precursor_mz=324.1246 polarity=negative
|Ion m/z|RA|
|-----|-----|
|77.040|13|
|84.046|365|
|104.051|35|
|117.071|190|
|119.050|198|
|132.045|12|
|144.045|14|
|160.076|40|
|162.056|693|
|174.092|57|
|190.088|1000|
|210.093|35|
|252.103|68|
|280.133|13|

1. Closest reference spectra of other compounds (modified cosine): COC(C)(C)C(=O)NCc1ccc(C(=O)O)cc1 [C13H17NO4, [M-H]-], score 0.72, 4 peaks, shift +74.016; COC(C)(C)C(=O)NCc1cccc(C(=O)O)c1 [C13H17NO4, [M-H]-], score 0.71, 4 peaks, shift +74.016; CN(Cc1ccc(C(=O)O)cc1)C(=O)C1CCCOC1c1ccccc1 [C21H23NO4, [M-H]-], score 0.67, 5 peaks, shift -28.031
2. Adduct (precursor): [M-H]-
3. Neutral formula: C19H19NO4
4. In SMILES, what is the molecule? O=C(O)c1ccc(CNC(=O)C2CCOC2c2ccccc2)cc1
5. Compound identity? rac-4-({[(2R,3R)-2-phenyloxolan-3-yl]formamido}methyl)benzoic acid
6. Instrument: Bruker timsTOF Pro 2
7. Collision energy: 40 eV
8. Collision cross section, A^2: 184.3
